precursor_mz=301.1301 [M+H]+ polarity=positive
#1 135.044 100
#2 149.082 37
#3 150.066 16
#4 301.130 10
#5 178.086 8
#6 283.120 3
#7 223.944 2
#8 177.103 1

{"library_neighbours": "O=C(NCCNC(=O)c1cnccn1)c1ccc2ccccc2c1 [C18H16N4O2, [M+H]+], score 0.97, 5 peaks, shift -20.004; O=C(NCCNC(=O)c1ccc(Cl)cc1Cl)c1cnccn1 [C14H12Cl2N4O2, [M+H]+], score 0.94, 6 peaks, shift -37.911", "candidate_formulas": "C7H18ClFN8O2 (+1.0 ppm), C15H16N4O3 (+1.9 ppm), C12H20ClF3N2O (+4.0 ppm), C11H24O7S (-4.8 ppm); 18 CHNOPSFCl formulas within 5 ppm", "formula": "C15H16N4O3", "fragments": "283.120 C15H15N4O2+, 178.086 C10H12NO2+, 150.066 C7H8N3O+, 149.082 C7H9N4+, 135.044 C8H7O2+", "diagnostic_ions": "135.044 = methylenedioxybenzyl or methoxybenzoyl", "groups": "amide; methoxy; benzene ring", "smiles": "COc1cccc(C(=O)NCCNC(=O)c2cnccn2)c1", "name": "N-(2-{[(3-methoxyphenyl)carbonyl]amino}ethyl)pyrazine-2-carboxamide", "instrument": "Orbitrap ID-X", "collision_energy": "NCE 20%"}
